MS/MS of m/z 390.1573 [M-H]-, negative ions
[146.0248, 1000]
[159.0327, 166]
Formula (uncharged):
C21H21N5O3
Precursor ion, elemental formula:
C21H20N5O3-
Key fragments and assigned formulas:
146.0248 C8H4NO2-
How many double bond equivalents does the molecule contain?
14
Proposed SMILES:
Cc1nn(C)c2ncc(NC(=O)C(C(C)C)N3C(=O)c4ccccc4C3=O)cc12
Any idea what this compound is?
N-{1,3-dimethyl-1H-pyrazolo[3,4-b]pyridin-5-yl}-2-(1,3-dioxo-2,3-dihydro-1H-isoindol-2-yl)-3-methylbutanamide
Instrument:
Bruker timsTOF Pro 2
Which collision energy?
60 eV
CCS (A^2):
200.1
